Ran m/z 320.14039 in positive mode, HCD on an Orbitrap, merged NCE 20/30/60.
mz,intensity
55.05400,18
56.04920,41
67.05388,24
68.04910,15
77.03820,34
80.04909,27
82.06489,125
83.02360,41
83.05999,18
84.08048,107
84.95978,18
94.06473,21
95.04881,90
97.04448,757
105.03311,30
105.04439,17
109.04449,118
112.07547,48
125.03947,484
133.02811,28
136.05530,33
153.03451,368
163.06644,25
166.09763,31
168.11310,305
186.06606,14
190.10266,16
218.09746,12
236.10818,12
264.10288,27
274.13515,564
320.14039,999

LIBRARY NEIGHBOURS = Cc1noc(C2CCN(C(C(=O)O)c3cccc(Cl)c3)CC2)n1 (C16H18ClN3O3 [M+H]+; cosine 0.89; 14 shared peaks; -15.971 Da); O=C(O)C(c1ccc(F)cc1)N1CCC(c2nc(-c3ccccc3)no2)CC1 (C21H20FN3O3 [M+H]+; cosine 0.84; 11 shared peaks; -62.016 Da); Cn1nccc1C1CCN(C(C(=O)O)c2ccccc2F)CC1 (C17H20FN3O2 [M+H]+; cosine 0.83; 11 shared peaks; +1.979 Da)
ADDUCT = [M+H]+
NEUTRAL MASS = 319.1332
FORMULA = C16H18FN3O3
FRAGMENTS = 274.13515 C15H17FN3O+, 168.11310 C8H14N3O+, 153.03451 C8H6FO2+, 125.03947 C7H6FO+, 97.04448 C6H6F+
DIAGNOSTIC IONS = 109.04449 = fluorobenzyl; 84.08048 = tetrahydropyridinium (piperidine type); 77.03820 = phenyl
SMILES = Cc1noc(C2CCN(C(C(=O)O)c3ccccc3F)CC2)n1
